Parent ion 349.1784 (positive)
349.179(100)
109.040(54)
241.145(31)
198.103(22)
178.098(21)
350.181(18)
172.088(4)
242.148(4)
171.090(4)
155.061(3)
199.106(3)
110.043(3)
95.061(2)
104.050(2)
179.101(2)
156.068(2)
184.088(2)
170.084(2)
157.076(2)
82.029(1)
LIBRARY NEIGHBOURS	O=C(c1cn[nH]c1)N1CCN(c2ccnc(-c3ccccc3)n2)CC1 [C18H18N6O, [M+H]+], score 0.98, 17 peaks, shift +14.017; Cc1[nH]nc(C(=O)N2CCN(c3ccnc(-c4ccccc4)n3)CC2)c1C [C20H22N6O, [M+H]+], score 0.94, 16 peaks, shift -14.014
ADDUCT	[M+H]+
FORMULA	C19H20N6O
PRECURSOR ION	C19H21N6O+
FRAGMENTS	241.145 C14H17N4+, 198.103 C12H12N3+, 109.040 C5H5N2O+
SMILES	Cc1[nH]ncc1C(=O)N1CCN(c2ccnc(-c3ccccc3)n2)CC1
NAME	4-[4-(5-methyl-1H-pyrazole-4-carbonyl)piperazin-1-yl]-2-phenylpyrimidine
INSTRUMENT	Bruker timsTOF Pro 2
COLLISION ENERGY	stepped 20/40/60 eV
CCS	191.4
